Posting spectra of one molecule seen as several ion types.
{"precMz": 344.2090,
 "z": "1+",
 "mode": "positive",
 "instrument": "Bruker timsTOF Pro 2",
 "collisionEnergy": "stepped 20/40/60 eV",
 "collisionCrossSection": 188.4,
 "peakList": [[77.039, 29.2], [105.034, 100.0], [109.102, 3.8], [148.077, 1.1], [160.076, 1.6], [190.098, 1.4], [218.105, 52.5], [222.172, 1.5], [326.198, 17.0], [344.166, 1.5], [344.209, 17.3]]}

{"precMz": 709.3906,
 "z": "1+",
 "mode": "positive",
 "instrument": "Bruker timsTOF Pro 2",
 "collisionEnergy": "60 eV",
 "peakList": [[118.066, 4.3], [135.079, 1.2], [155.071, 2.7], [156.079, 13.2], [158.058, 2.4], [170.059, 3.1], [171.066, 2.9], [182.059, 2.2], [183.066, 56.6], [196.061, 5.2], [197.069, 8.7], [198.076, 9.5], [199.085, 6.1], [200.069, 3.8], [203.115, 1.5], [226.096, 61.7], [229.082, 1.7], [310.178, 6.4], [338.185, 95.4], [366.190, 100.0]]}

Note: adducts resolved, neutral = 343.2017 from 344.2090 as [M+H]+; 343.2007 from 709.3906 as [2M+Na]+.
Question: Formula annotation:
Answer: C18H25N5O2
Question: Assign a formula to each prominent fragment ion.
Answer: from the [M+H]+ precursor, 326.198 C18H24N5O+; 218.105 C10H12N5O+; 109.102 C8H13+; 105.034 C7H5O+; 77.039 C6H5+
Question: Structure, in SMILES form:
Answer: CC1CCC(O)(Cn2nnc(CN(C)C(=O)c3ccccc3)n2)CC1
Question: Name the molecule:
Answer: N-({2-[(1-hydroxy-4-methylcyclohexyl)methyl]-2H-1,2,3,4-tetrazol-5-yl}methyl)-N-methylbenzamide
